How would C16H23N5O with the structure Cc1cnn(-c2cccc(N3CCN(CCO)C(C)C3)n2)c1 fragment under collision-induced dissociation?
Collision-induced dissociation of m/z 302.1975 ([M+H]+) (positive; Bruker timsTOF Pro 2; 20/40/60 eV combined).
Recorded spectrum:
ms2 <- data.frame(mz = c(88.0758, 93.0449, 102.0916, 119.0606, 158.0736, 159.0830, 185.0836, 186.0937, 199.0986, 201.1143, 215.1300, 225.1143, 241.1456, 302.1982),
  height = c(6, 5, 5, 4, 8, 5, 5, 4, 8, 67, 24, 5, 41, 100))
CCS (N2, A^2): 167.1
